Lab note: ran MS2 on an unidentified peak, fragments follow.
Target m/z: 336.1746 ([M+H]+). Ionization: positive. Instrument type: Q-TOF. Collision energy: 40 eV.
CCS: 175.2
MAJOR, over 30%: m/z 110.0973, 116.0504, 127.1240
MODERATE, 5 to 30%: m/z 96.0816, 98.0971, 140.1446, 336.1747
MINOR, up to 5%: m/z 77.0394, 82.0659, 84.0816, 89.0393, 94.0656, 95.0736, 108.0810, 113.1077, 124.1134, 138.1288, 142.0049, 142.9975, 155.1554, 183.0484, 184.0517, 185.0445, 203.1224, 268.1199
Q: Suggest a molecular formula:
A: C17H25N3O2S
Q: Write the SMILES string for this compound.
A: CCCN1CCC(CNS(=O)(=O)Cc2cccc(C#N)c2)CC1
Q: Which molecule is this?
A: 1-(3-cyanophenyl)-N-[(1-propylpiperidin-4-yl)methyl]methanesulfonamide
